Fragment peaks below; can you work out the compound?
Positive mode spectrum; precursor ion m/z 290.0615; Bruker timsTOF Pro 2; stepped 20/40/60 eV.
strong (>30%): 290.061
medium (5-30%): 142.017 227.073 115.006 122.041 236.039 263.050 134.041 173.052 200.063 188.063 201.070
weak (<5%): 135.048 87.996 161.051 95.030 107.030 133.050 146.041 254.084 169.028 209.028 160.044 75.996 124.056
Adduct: [M+H]+
Neutral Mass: 289.0531
Formula: C13H9ClFN5
Rdbe: 11
Smiles: Fc1ccccc1-n1cc(Nc2ncncc2Cl)cn1
